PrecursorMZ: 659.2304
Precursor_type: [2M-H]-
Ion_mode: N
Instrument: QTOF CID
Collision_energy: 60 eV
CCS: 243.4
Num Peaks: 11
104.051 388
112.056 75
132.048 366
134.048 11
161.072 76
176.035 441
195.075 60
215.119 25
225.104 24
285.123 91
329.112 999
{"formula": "C15H17F3N2O3", "smiles": "CC1(C(F)(F)F)CCN(C(=O)NCc2cccc(C(=O)O)c2)C1"}
